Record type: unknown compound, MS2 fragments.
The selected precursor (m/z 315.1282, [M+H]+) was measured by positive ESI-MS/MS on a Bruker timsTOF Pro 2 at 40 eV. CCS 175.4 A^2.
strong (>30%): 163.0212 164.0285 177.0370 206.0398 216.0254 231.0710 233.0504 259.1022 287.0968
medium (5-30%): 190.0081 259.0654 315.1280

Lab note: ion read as [M+H]+, so M = 315.1282 - 1.0073 = 314.1209 Da.
45 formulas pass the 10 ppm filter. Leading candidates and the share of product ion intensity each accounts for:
C16H18N4OS +2.5 ppm, 100%
C14H20FN2O3P +4.3 ppm, 84%
C13H16F2N4O3 +6.0 ppm, 89%
C9H15FN10S +7.4 ppm, 89%
Most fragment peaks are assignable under C16H18N4OS, so it is kept (+2.5 ppm, RDBE 10).
Annotated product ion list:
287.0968 C14H15N4OS+, loss of ethylene (C2H4)
259.1022 C13H15N4S+, loss of C3H4O
259.0654 C12H11N4OS+, loss of C4H8
233.0504 C10H9N4OS+, loss of C6H10
231.0710 C11H11N4S+, loss of C5H8O
216.0254 C10H6N3OS+, loss of C6H13N
190.0081 C8H4N3OS+, loss of C8H15N
164.0285 C7H6N3S+, loss of C9H13NO
Best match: N,N-dicyclobutyl-2-(pyrimidin-2-yl)-1,3-thiazole-5-carboxamide (C16H18N4OS), SMILES O=C(c1cnc(-c2ncccn2)s1)N(C1CCC1)C1CCC1
